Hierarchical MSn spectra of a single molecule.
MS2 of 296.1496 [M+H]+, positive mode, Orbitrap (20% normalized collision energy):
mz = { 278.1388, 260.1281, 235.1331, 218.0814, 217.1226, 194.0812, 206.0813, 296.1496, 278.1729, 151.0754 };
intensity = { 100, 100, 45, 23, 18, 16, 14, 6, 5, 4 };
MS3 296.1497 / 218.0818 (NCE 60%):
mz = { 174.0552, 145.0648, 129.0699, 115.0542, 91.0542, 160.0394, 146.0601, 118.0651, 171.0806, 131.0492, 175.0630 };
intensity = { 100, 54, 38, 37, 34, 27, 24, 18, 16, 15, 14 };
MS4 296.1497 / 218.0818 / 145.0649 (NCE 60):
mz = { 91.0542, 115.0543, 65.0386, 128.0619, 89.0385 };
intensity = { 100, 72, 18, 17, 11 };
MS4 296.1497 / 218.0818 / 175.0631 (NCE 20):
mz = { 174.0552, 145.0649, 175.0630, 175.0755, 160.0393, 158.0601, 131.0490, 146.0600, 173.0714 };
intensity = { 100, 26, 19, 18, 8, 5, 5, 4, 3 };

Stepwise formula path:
C15H22NO5+, minus C3H10O2 gives C12H12NO3+, minus C2H3NO2 gives C10H9O+
C15H22NO5+, minus C3H10O2 gives C12H12NO3+, minus C2H3O gives C10H9NO2+
Top-ranked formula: C15H21NO5. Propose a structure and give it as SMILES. COc1c(C)c(OCC(O)C(C)(C)O)cc2c1CNC2=O. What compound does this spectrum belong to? Arcopiniol C.
